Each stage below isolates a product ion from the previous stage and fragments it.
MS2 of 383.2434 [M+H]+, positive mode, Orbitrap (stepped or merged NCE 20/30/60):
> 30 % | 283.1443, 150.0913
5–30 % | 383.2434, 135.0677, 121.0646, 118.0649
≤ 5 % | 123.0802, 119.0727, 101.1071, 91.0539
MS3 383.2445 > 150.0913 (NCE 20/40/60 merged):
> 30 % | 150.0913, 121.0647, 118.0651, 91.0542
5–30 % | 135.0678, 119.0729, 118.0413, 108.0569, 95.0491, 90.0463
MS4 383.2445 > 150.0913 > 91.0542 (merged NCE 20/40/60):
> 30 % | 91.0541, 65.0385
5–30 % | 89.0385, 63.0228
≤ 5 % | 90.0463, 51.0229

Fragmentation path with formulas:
C22H31N4O2+ -(C13H19N3O)-> C9H12NO+ -(C2H5NO)-> C7H7+
1. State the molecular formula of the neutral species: C22H30N4O2
2. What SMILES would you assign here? COc1ccc(C(CNC(=O)Nc2cccc(C)c2)N2CCN(C)CC2)cc1
